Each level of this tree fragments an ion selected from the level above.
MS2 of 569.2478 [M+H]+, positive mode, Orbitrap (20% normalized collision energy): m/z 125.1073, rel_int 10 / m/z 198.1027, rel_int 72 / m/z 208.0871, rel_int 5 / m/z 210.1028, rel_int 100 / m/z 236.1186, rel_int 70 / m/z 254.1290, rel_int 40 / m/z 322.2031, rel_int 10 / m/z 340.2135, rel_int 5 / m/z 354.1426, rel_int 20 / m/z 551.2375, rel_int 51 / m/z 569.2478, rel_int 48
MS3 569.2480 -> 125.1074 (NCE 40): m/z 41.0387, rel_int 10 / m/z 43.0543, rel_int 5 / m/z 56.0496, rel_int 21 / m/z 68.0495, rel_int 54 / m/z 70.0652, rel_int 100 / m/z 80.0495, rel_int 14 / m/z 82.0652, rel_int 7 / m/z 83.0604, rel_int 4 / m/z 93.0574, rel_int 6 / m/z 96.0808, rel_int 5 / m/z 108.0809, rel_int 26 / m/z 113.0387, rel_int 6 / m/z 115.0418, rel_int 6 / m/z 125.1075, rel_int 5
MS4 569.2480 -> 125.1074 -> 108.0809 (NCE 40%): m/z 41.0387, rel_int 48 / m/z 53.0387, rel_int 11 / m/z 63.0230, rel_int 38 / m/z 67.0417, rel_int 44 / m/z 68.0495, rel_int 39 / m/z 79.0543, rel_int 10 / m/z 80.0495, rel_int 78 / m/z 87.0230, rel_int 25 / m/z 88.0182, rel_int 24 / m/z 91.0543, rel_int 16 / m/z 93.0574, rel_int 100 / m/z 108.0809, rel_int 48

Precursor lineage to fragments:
C29H32F3N6O3+ -(C22H19F3N4O3)-> C7H13N2+ -(H3N)-> C7H10N+
{"formula": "C29H31F3N6O3", "class": "Benzene and substituted derivatives / Benzoic acids and derivatives", "smiles": "O=C(NCC(=O)N1CCC(NC2CCC(O)(c3ccc(-c4ncccn4)cn3)CC2)C1)c1cccc(C(F)(F)F)c1"}
